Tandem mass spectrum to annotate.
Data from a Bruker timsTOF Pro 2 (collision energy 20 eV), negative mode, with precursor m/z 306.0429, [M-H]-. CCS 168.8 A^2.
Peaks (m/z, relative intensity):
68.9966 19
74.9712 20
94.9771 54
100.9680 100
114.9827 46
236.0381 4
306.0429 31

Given [M-H]-, one obtains M = 306.0429 + 1.0073 = 307.0502 Da.
Taking C12H12F3NO3S from the 61 candidates at 10 ppm (+3.8 ppm error, RDBE 6).
Annotated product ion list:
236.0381 C11H10NO3S-, loss of CHF3
114.9827 C2H2F3S-, loss of C10H9NO3
100.9680 CF3S-, loss of C11H11NO3
94.9771 C2HF2S-, loss of C10H10FNO3
74.9712 C2FS-, loss of C10H11F2NO3
68.9966 CF3-, loss of C11H11NO3S
Bond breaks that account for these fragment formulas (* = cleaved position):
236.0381 *SCC(=O)NCc1ccc2c(c1)OCCO2
114.9827 *CSC(F)(F)F
100.9680 *SC(F)(F)F
68.9966 *C(F)(F)F
Our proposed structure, O=C(CSC(F)(F)F)NCc1ccc2c(c1)OCCO2, matches the formula C12H12F3NO3S.
